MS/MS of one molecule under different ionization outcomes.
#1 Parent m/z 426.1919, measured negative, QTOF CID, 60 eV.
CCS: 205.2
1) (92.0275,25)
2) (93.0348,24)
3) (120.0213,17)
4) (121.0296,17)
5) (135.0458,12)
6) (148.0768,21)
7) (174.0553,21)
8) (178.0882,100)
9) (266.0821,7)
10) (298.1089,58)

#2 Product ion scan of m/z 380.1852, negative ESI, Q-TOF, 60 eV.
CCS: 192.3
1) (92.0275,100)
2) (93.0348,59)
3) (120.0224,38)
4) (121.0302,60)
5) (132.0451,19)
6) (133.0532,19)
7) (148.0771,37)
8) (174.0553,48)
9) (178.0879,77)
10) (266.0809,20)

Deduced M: 381.1937 from 426.1919 as [M+HCOO]-; 381.1925 from 380.1852 as [M-H]-.
What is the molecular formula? C23H27NO4
Can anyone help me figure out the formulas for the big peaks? from the [M-H]- precursor, 178.0879 C10H12NO2-; 174.0553 C10H8NO2-; 121.0302 C7H5O2-; 93.0348 C6H5O-; 92.0275 C6H4O-
Q: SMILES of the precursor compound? O=C(c1ccc(OC2CCCCC2)cc1)N1CCOC(c2cccc(O)c2)C1
